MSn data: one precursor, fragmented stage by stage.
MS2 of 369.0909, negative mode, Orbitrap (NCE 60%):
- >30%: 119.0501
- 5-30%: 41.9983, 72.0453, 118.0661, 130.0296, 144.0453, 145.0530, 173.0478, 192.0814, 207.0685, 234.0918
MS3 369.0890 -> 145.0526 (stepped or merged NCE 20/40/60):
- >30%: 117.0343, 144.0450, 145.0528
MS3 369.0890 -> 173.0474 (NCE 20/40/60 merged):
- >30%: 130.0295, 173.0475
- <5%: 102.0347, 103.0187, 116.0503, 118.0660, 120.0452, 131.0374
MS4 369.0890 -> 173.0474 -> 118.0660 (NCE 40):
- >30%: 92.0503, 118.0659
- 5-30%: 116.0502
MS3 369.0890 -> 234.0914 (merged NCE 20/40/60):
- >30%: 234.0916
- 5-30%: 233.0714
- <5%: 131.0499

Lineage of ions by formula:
C19H17N2O4S- -(C10H10NO3S)-> C9H7NO-
C19H17N2O4S- -(C3H5NO3S)-> C16H12NO-
Question: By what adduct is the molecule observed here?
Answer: [M-H]-
Question: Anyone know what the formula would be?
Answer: C19H18N2O4S
Question: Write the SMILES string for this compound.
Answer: CCC(=O)NS(=O)(=O)c1ccc(-c2c(-c3ccccc3)noc2C)cc1
Question: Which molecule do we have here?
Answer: Parecoxib
